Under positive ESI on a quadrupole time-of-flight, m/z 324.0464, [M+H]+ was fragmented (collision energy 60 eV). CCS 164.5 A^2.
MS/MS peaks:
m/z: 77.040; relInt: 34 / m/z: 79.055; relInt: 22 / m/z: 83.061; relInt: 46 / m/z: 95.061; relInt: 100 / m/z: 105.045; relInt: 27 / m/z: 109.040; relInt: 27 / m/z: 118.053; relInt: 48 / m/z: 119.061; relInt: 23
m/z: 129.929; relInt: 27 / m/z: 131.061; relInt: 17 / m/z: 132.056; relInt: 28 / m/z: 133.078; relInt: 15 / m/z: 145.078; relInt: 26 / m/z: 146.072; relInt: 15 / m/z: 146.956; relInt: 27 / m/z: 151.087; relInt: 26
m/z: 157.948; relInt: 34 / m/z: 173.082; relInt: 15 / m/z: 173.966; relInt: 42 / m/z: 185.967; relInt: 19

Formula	C12H14BrN5O
Name	5-bromo-N-[(2S,3S)-2-(1-methyl-1H-pyrazol-5-yl)oxolan-3-yl]pyrimidin-4-amine
Smiles	Cn1nccc1C1OCCC1Nc1ncncc1Br
